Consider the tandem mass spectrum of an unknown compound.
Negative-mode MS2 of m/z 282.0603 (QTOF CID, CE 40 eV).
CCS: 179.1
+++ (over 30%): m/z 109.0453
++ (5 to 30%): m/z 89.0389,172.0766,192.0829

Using [M-H]-, the arithmetic 282.0603 + 1.0073 gives 283.0676 Da for M.
formula_candidates=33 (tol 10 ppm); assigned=C13H14FNO3S; error=-0.9 ppm; rdbe=7
Breaking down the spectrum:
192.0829 C11H11FNO-, loss of C2H2O2S
172.0766 C11H10NO-, loss of C2H3FO2S
109.0453 C7H6F-, loss of C6H7NO3S
89.0389 C7H5-, loss of C6H8FNO3S
Taken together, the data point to Cc1ccc(F)c(C(=O)NC2(C(=O)O)CCSC2)c1 (C13H14FNO3S).
